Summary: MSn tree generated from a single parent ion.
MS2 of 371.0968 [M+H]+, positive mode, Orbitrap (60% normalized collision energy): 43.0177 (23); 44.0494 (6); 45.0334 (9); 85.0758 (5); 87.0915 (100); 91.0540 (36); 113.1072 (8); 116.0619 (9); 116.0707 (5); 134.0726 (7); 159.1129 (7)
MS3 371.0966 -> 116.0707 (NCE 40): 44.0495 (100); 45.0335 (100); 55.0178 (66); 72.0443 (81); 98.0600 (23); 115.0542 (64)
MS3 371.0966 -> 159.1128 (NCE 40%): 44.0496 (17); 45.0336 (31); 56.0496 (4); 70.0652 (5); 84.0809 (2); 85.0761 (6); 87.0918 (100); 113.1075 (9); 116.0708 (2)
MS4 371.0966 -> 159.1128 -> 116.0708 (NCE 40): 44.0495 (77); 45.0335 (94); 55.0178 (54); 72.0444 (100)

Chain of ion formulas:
C16H24BrN2O3+ -(C11H14BrNO)-> C5H10NO2+
C16H24BrN2O3+ -(C9H9BrO)-> C7H15N2O2+ -(C2H5N)-> C5H10NO2+
Question: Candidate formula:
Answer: C16H23BrN2O3
Question: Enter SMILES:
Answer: CC(O)C(=O)N1CCN(C(C)(CO)c2ccc(Br)cc2)CC1
